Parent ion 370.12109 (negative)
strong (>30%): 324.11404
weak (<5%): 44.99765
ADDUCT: [M+HCOO]-
FORMULA: C18H16FN3O2
SMILES: COc1cc2c(cc1OC)-c1[nH]nc(Nc3cccc(F)c3)c1C2
INSTRUMENT: Orbitrap ID-X
COLLISION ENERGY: NCE 15
